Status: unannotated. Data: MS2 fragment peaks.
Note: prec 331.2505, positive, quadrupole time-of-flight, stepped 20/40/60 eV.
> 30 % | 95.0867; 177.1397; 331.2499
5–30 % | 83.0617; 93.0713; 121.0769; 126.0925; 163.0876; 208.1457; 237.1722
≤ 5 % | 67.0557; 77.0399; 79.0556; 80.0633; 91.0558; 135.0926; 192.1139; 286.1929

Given [M+H]+, one obtains M = 331.2505 - 1.0073 = 330.2432 Da.
Considering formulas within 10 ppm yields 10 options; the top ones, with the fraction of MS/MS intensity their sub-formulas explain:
C16H31FN4O2 +0.4 ppm, 21%
C19H30N4O +3.8 ppm, 47%
C9H28F2N10O +5.0 ppm, 33%
C12H27FN10 +8.5 ppm, 17%
Most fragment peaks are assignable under C19H30N4O, so it is kept (+3.8 ppm, RDBE 7).
Which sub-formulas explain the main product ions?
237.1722 C12H21N4O+, loss of C7H10
208.1457 C11H18N3O+, loss of C8H13N
177.1397 C11H17N2+, loss of C8H14N2O
163.0876 C9H11N2O+, loss of C10H20N2
126.0925 C7H12NO+, loss of C12H19N3
95.0867 C7H11+, loss of C12H20N4O
93.0713 C7H9+, loss of C12H22N4O
Substructures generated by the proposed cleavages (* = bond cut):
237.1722 *NCC1CCC(=O)N(CC)C1c1nccn1C
208.1457 *C1CCC(=O)N(CC)C1c1nccn1C
126.0925 *C1CCC(=O)N(CC)C1*
95.0867 *C(C1CC1)C1CC1
The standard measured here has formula C19H30N4O and structure CCN1C(=O)CCC(CNC(C2CC2)C2CC2)C1c1nccn1C.
